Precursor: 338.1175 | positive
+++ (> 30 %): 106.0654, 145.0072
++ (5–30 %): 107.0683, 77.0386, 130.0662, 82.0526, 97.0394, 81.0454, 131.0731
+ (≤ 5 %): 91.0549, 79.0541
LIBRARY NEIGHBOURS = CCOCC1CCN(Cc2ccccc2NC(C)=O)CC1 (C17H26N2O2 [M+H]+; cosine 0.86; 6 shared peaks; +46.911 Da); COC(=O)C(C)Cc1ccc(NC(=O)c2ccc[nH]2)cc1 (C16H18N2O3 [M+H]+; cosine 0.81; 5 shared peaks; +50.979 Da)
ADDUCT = [M+H]+
CANDIDATE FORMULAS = C12H20FN3O5S (-1.6 ppm), C15H19N3O4S (+1.8 ppm), C13H21F2N3OS2 (+2.4 ppm), C12H23ClF3NO2S (+3.6 ppm), C11H23Cl2F2N3O2 (-9.8 ppm); 68 CHNOPSFCl formulas within 10 ppm
FORMULA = C15H19N3O4S
DIAGNOSTIC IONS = 91.0549 = benzyl/tropylium, 77.0386 = phenyl
SMILES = CCC(Cc1ccc(NS(=O)(=O)c2cn[nH]c2C)cc1)C(=O)O
INSTRUMENT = Bruker timsTOF Pro 2
COLLISION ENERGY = 60 eV
CCS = 173.3
